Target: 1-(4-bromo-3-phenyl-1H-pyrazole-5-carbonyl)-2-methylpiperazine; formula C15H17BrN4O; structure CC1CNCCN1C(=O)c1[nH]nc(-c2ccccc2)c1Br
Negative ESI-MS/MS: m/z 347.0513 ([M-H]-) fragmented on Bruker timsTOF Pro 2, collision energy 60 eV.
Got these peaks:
mz,intensity,formula
78.918,100,Br-
116.923,4,
117.930,22,
141.045,6,C9H5N2-
220.970,4,
